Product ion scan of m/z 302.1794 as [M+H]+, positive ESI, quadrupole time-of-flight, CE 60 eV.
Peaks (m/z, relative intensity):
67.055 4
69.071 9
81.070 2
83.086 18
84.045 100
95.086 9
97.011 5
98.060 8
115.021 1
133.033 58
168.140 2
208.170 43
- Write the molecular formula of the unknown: C15H27NO3S
- Write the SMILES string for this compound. CCC1CCC(CNC(=O)CC2CCS(=O)(=O)C2)CC1
